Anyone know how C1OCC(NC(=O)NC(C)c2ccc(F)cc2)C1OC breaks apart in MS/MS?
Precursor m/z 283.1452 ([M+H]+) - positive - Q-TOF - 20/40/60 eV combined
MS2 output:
++, 5-30%: m/z 77.039 86.061 [C4H8NO+] 103.055 123.061 [C8H8F+]
+++, >30%: m/z 118.087 [C5H12NO2+]
Ion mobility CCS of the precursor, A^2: 159.7
